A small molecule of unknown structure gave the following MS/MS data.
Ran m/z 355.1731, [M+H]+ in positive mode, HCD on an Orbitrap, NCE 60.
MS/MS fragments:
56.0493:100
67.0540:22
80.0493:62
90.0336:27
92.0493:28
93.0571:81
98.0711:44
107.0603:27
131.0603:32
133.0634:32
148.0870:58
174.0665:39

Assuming [M+H]+, what neutral mass results? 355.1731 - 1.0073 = 354.1658 Da.
formula_candidates=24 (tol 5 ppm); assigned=C15H18N10O; error=-1.9 ppm; rdbe=12
Explaining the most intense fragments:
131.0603 C8H7N2+, loss of C7H12N8O
107.0603 C6H7N2+, loss of C9H12N8O
93.0571 C6H7N+, loss of C9H12N9O
92.0493 C6H6N+, loss of C9H13N9O
90.0336 C6H4N+, loss of C9H15N9O
80.0493 C5H6N+, loss of C10H13N9O
67.0540 C5H7+, loss of C10H12N10O
56.0493 C3H6N+, loss of C12H13N9O
The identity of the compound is Cc1nnnn1-c1cccc(NC(=O)NC2CCc3nnnn3CC2)c1, formula C15H18N10O.
The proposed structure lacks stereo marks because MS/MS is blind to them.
